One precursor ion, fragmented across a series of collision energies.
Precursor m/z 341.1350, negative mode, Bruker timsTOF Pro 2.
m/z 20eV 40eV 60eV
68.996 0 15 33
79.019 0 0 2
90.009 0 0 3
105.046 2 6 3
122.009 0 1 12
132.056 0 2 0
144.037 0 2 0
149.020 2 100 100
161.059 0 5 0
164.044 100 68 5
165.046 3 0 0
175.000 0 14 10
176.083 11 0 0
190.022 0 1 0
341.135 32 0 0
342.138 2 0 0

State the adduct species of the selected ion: [M-H]-
Peak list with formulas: 176.083 C9H10N3O-, 164.044 C5H5F3N3-, 68.996 CF3-
Proposed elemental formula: C14H17F3N6O
Enter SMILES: CN(C)c1ccnc(CNC(=O)Nc2cn(C)nc2C(F)(F)F)c1
What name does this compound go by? 1-{[4-(dimethylamino)pyridin-2-yl]methyl}-3-[1-methyl-3-(trifluoromethyl)-1H-pyrazol-4-yl]urea
